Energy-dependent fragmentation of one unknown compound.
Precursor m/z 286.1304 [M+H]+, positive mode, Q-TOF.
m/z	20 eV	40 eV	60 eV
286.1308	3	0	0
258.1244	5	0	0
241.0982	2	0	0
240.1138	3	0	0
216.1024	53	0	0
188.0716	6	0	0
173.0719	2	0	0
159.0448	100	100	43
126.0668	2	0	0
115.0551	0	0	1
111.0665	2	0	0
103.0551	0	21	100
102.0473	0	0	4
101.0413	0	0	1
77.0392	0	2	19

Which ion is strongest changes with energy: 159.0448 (C10H7O2+) at the low end, 103.0551 (C8H7+) at the high end.
Q: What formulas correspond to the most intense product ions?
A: 216.1024 C13H14NO2+; 159.0448 C10H7O2+; 103.0551 C8H7+; 77.0392 C6H5+
Q: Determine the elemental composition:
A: C14H15N5O2
Q: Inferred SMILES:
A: Cc1cccc2cc(C(=O)NCCCc3nn[nH]n3)oc12
Q: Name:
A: 7-methyl-N-[3-(2H-1,2,3,4-tetrazol-5-yl)propyl]-1-benzofuran-2-carboxamide
